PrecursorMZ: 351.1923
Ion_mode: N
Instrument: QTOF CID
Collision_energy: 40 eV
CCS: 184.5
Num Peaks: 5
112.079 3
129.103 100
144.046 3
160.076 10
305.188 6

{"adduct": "[M+HCOO]-", "precursor_ion": "C18H27N2O5-", "formula": "C17H26N2O3", "groups": "amide; methoxy; benzene ring", "smiles": "C(C)(CC(=O)NC(C)C(=O)NC(C)C)c1ccccc1OC"}
